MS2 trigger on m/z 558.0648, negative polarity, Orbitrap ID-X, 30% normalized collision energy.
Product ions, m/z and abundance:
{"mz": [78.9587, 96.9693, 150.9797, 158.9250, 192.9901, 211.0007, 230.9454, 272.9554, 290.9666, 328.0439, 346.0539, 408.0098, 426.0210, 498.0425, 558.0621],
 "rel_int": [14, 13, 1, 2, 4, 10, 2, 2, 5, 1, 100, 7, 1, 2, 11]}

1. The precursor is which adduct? [M-H]-
2. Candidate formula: C15H23N5O14P2
3. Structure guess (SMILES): Nc1ncnc2c1ncn2C1OC(COP(=O)(O)OP(=O)(O)OCC(O)C(O)C(O)C=O)C(O)C1O
4. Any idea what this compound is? Adenosine 5'-diphosphoribose
5. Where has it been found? Phaseolus vulgaris
